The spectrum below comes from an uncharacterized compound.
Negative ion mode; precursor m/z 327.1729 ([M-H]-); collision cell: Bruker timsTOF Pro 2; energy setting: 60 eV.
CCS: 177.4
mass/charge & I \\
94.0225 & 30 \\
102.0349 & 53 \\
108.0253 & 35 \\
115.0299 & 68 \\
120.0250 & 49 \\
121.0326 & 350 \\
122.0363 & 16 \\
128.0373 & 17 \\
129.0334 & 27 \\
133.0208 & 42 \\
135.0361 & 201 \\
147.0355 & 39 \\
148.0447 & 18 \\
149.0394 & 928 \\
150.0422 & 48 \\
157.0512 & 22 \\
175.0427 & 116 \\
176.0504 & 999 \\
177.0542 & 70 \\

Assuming [M-H]-, what neutral mass results? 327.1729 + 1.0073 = 328.1802 Da.
Exam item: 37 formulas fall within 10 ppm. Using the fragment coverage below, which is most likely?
C17H21FN6 -3.0 ppm, 95%
C10H26FN6O3P +4.2 ppm, 79%
C12H21FN8O2 +9.2 ppm, 66%
Preferred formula C17H21FN6 -- -3.0 ppm, RDBE 10, strongest fragment support.
Proposed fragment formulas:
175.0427 C8H4FN4-, loss of C9H16N2
147.0355 C8H4FN2-, loss of C9H16N4
121.0326 C7H4FN-, loss of C10H16N5
120.0250 C7H3FN-, loss of C10H17N5
108.0253 C6H3FN-, loss of C11H17N5
102.0349 C7H4N-, loss of C10H16FN5
Q: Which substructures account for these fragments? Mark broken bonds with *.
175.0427 *Nc1ccc(F)c(-c2nc[nH]n2)c1
121.0326 *CNc1ccc(F)c(*)c1
120.0250 *CNc1ccc(F)c(*)c1
108.0253 *Nc1ccc(F)c(*)c1
Match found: C17H21FN6 / CCCn1nc(C)c(CNc2ccc(F)c(-c3nc[nH]n3)c2)c1C
